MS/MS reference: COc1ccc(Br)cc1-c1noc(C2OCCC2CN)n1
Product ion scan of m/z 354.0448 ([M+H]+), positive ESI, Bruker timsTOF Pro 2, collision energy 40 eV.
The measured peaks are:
s [>30%]: [197.9559	128.0706	71.0491 [C4H7O+]]
m [5-30%]: [240.9762	238.9830 [C9H8BrN2O+]	226.9827 [C8H8BrN2O+]	211.9581 [C7H5BrN2O+]	199.9742	121.0526	120.0442	100.0758 [C5H10NO+]]
Collision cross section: 175.2
